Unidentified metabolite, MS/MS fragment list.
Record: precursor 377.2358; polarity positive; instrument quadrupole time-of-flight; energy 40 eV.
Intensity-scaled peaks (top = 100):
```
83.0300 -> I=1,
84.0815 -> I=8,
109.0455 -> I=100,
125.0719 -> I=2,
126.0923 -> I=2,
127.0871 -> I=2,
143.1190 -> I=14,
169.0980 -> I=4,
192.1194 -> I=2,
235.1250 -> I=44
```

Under [M+H]+, neutral M equals 377.2358 - 1.0073 = 376.2285 Da.
Even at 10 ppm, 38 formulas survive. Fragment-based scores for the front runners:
C17H30F2N4O3 -0.2 ppm, 100%
C13H29FN10S +1.0 ppm, 91%
C10H30F2N10OS -2.0 ppm, 97%
C20H29FN4O2 +2.8 ppm, 100%
C12H28F4N8O -9.8 ppm, 95%
No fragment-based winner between C20H29FN4O2 and C17H30F2N4O3; C20H29FN4O2 is assigned (+2.8 ppm, RDBE 8).
The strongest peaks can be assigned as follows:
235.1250 C13H16FN2O+, loss of C7H14N2O
169.0980 C8H13N2O2+, loss of C12H17FN2
143.1190 C7H15N2O+, loss of C13H15FN2O
109.0455 C7H6F+, loss of C13H24N4O2; fluorobenzyl
84.0815 C5H10N+, loss of C15H20FN3O2; tetrahydropyridinium (piperidine type)
Candidate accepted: C1CC(NC(=O)N2CCCC(NC(C)=O)C2)CCN1Cc1ccc(F)cc1, C20H29FN4O2.
